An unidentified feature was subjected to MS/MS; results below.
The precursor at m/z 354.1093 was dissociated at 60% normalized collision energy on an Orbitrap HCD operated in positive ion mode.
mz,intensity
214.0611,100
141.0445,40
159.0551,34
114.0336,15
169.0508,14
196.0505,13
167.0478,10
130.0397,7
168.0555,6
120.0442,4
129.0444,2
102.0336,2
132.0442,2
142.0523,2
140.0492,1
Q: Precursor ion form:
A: [M+H]+
Q: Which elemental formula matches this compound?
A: C19H11N7O
Q: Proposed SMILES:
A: N#Cc1cccc(-n2ccc(-c3nc(-c4n[nH]c5ccccc45)no3)n2)c1
